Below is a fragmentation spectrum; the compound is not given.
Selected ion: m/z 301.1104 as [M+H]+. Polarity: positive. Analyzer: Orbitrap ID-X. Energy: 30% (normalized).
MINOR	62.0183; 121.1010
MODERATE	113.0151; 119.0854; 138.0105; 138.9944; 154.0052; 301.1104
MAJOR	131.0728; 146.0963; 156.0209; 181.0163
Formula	C17H17ClN2O
Groups	amide, benzene ring, aryl chloride
Smiles	Cc1cc(C)c(C=NNC(=O)c2cccc(Cl)c2)c(C)c1
